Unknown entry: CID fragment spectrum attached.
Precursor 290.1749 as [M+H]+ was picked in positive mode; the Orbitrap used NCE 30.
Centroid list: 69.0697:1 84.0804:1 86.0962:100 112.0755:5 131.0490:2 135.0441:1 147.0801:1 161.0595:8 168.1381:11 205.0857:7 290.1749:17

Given [M+H]+, one obtains M = 290.1749 - 1.0073 = 289.1676 Da.
Filtering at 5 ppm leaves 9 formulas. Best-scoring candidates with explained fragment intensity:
C17H23NO3 -0.6 ppm, 100%
C12H24ClN5O +2.4 ppm, 86%
C10H23N7OS -3.0 ppm, 86%
We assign C17H23NO3, which fits the MS/MS peaks best (-0.6 ppm; RDBE = 7).
So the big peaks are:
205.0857 C12H13O3+, loss of piperidine (C5H11N)
168.1381 C10H18NO+, loss of C7H6O2
161.0595 C10H9O2+, loss of C7H15NO
112.0755 C6H10NO+, loss of C11H14O2
86.0962 C5H12N+, loss of C12H12O3
Substructure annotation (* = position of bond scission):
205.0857 *C(=O)CCCCc1ccc2c(c1)OCO2
168.1381 *CCCCC(=O)N1CCCCC1
161.0595 *CCCc1ccc2c(c1)OCO2
112.0755 *C(=O)N1CCCCC1
Metabolite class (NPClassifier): Alkaloids; Lysine alkaloids; Piperidine alkaloids
These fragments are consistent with Tetrahydropiperine, C17H23NO3 (O=C(CCCCc1ccc2c(c1)OCO2)N1CCCCC1).
